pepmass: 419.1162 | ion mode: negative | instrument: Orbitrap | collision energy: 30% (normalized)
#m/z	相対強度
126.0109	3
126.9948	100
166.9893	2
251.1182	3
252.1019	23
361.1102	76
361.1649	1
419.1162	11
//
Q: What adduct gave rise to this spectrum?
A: [M-H]-
Q: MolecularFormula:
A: C24H21ClN2O3
Q: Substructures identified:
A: amide; benzene ring; aryl chloride
Q: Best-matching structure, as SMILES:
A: O=C(COc1ccc(Cl)cc1)Nc1ccc2c(c1)N(C(=O)c1ccccc1)CCC2
